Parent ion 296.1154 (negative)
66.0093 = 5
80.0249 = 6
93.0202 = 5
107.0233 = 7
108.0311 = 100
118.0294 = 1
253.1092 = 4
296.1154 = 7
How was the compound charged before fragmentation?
[M-H]-
What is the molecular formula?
C15H15N5O2
Which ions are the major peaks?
108.0311 C3H2N5-; 107.0233 C3HN5-; 66.0093 C2N3-
Structure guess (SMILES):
CC1(C)CC(c2nc(-c3ncn[nH]3)no2)c2ccccc2O1
MS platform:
Orbitrap ID-X
Which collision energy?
NCE 15/20/60 merged
